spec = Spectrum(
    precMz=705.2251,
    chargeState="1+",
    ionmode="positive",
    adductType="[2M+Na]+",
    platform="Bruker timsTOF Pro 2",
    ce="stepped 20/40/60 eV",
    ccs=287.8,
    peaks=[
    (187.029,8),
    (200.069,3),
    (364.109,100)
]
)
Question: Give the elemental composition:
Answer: C18H16FN3O3
Question: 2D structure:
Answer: CC(C)Oc1ccc(-c2nonc2NC(=O)c2ccc(F)cc2)cc1
